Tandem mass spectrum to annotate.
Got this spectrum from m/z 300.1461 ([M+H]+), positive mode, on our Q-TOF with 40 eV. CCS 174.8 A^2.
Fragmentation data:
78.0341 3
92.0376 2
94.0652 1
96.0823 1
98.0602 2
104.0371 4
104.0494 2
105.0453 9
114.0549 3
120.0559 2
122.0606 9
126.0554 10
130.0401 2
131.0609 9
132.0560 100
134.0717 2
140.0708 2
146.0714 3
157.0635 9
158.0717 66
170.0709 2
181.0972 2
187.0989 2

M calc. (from [M+H]+): 300.1461 - 1.0073 = 299.1388 Da
Searched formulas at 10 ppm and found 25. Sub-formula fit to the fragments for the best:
C12H18FN5O3 -1.8 ppm, 66%
C15H17N5O2 +2.0 ppm, 99%
C13H22N3O3P -3.5 ppm, 67%
C10H18ClN9 +4.9 ppm, 65%
C12H21N5O2S -9.3 ppm, 71%
Most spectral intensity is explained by C15H17N5O2; it sits at +2.0 ppm with RDBE 10.
Assign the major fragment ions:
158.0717 C9H8N3+, loss of C6H10N2O2
132.0560 C7H6N3+, loss of C8H12N2O2
131.0609 C8H7N2+, loss of C7H11N3O2
126.0554 C6H8NO2+, loss of C9H10N4
122.0606 C7H8NO+, loss of C8H10N4O
105.0453 C6H5N2+, loss of C9H13N3O2
104.0371 C6H4N2+, loss of C9H14N3O2
78.0341 C5H4N+, loss of C10H14N4O2
Assign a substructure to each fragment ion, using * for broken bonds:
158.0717 *C1CN(c2ccncc2C#N)C1
131.0609 *c1cnccc1N1CC(*)C1
126.0554 *CC(CC(*)=O)C(=O)NC
105.0453 *c1ccncc1C#N
Formula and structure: C15H17N5O2; CNC(=O)C1CC(=O)N(C2CN(c3ccncc3C#N)C2)C1
